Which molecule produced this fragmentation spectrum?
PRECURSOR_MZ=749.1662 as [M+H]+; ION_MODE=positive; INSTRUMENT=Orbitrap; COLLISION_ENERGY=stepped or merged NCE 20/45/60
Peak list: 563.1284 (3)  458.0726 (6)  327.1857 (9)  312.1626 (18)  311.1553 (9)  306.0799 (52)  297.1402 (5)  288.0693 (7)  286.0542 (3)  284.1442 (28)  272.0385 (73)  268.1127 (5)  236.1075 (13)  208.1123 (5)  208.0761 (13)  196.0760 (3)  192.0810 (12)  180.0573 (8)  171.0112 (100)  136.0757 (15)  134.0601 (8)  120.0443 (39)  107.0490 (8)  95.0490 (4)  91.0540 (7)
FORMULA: C37H36N2O9S3
SMILES: CCN(Cc1cccc(S(=O)(=O)[O-])c1)c1ccc(C(=C2C=CC(=[N+](CC)Cc3cccc(S(=O)(=O)O)c3)C=C2)c2ccccc2S(=O)(=O)O)cc1
NAME: Brillant blue
